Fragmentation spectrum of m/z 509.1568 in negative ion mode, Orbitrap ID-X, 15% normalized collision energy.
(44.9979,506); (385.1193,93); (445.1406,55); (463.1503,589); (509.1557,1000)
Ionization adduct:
[M+HCOO]-
Best-fit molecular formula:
C24H29ClO7
Q: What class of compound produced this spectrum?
Benzenoids > Benzene and substituted derivatives
Report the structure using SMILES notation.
OCC1OC(c2ccc(Cl)c(Cc3ccc(OCCOC4CC4)cc3)c2)C(O)C(O)C1O
Structure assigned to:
Bexagliflozin
